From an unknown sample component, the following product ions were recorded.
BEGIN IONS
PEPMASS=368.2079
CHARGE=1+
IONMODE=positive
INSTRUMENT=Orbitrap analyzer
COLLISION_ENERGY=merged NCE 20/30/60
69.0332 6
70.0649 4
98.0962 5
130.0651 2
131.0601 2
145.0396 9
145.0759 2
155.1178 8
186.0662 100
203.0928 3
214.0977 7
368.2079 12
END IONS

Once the [M+H]+ adduct is accounted for, M = 368.2079 - 1.0073 = 367.2006 Da.
Mass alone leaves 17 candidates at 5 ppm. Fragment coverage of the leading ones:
C20H25N5O2 -0.5 ppm, 100%
C11H27FN9O2P -0.9 ppm, 91%
C15H26ClN9 +1.8 ppm, 91%
The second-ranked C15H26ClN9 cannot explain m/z 155.1178, whereas C20H25N5O2 assigns it as C8H15N2O+.
Result: C20H25N5O2 explains the most MS/MS signal at -0.5 ppm, RDBE 11.
Annotated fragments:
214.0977 C12H12N3O+, loss of C8H14N2O
186.0662 C10H8N3O+, loss of C10H18N2O
155.1178 C8H15N2O+, loss of C12H11N3O
145.0396 C8H5N2O+, loss of C12H21N3O
69.0332 C4H5O+, loss of C16H21N5O
Substructure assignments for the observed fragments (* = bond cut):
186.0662 *C(=O)c1cnn(-c2ccncc2)c1C
69.0332 *C(=O)C1CC1
Assigned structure Cc1c(C(=O)NC2CCN(C(=O)C3CC3)CC2C)cnn1-c1ccncc1; molecular formula C20H25N5O2.
